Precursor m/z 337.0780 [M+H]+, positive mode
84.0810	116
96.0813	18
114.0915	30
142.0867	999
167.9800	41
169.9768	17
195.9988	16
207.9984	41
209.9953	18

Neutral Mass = 336.0699
Formula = C16H17ClN2O2S
Smiles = CC1(C(=O)O)CCN(Cc2nc(-c3cccc(Cl)c3)cs2)C1
Instrument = Bruker timsTOF Pro 2
Collision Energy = 40 eV
Ccs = 178.7
